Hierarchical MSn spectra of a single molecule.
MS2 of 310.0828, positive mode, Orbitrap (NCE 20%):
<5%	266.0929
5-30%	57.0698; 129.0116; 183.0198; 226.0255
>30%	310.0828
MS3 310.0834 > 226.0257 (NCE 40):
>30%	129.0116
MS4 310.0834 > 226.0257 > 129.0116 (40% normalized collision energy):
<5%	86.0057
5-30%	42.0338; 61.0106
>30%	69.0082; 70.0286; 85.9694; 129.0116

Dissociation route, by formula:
C11H15F3N3O2S+ -(C5H8O)-> C6H7F3N3OS+ -(C2H2F3N)-> C4H5N2OS+
ADDUCT: [M+H]+
FORMULA: C11H14F3N3O2S
SMILES: C1CN2C(=O)C(NC(=O)C(C)(C)C)(C(F)(F)F)N=C2S1
